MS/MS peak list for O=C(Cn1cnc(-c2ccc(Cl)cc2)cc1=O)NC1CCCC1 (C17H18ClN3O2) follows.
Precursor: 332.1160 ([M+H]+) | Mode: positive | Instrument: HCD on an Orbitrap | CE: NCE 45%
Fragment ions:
mz,intensity
55.0175,28
58.0283,14
84.0803,22
98.0961,15
126.0910,17
163.0387,16
180.0208,15
207.0321,100
219.0322,10
237.0427,24
247.0269,19
332.1160,20
